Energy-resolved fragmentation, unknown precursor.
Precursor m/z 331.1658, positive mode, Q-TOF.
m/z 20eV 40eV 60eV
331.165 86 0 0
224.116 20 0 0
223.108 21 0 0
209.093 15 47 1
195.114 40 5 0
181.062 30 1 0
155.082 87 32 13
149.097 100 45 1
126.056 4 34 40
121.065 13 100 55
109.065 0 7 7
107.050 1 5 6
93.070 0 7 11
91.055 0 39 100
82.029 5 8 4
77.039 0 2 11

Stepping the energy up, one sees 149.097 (C10H13O+) lose its lead to 91.055 (C7H7+).
Adduct	[M+H]+
Fragments	224.116 C11H16N2O3+; 223.108 C11H15N2O3+; 209.093 C10H13N2O3+; 195.114 C10H15N2O2+; 181.062 C8H9N2O3+; 155.082 C7H11N2O2+; 149.097 C10H13O+; 126.056 C6H8NO2+
Formula	C18H22N2O4
Smiles	CCC(Oc1cccc(C)c1)C(=O)N1CC(c2cc(CO)on2)C1
